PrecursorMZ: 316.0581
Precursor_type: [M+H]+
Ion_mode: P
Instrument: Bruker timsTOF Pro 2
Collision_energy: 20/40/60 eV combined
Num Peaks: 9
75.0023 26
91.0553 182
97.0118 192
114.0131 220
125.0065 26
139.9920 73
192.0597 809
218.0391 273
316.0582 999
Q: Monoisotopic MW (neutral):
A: 315.0500
Q: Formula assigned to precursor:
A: C15H14N3OS2+
Q: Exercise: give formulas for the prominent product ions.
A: 218.0391 C10H8N3OS+; 192.0597 C9H10N3S+; 114.0131 C3H4N3S+; 97.0118 C5H5S+; 91.0553 C7H7+
Q: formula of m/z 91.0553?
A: C7H7+
Q: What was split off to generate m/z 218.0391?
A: C5H6S
Q: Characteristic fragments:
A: 91.0553 = benzyl/tropylium
Q: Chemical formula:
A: C15H13N3OS2
Q: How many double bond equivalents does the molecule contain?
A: 11
Q: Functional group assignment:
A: amide, benzene ring, thiophene
Q: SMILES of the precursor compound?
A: c1csc(CC(=O)Nc2nnc(Cc3ccccc3)s2)c1
